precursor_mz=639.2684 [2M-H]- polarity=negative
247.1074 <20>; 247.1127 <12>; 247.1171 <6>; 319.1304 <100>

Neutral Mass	320.1372
Formula	C16H20N2O5
Fragments	319.1304 C16H19N2O5-; 247.1074 C13H15N2O3-
Rdbe	8
Name	3-[1-(3-carbamoylphenyl)-N-[(oxolan-2-yl)methyl]formamido]propanoic acid
Smiles	NC(=O)c1cccc(C(=O)N(CCC(=O)O)CC2CCCO2)c1
Instrument	Bruker timsTOF Pro 2
Collision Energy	40 eV
Ccs	241.2
